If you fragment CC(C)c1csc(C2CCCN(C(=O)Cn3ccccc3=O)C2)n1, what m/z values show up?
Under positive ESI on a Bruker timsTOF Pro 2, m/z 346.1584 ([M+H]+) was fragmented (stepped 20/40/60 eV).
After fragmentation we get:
strong (>30%): 80.050 [C5H6N+] 108.045 [C6H6NO+] 136.040 [C7H6NO2+] 211.127 [C11H19N2S+]
medium (5-30%): 78.035 [C5H4N+] 154.069 [C8H12NS+] 182.100 [C10H16NS+] 346.159 [C18H24N3O2S+]
weak (<5%): 140.053 [C7H10NS+] 141.061 [C7H11NS+] 142.069 [C7H12NS+] 168.084 [C9H14NS+]
Collision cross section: 173.9
